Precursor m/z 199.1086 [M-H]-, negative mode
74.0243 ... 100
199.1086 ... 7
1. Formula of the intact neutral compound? C9H16N2O3
2. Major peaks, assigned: 74.0243 C2H4NO2-
3. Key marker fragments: 74.0243 = glycinate
4. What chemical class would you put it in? Carboxylic acids and derivatives
5. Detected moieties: carboxylic acid, urea
6. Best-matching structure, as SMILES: O=C(O)CNC(=O)NC1CCCCC1
7. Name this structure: N-[(CYCLOHEXYLAMINO)CARBONYL]GLYCINE
8. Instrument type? Orbitrap ID-X
9. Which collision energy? NCE 15
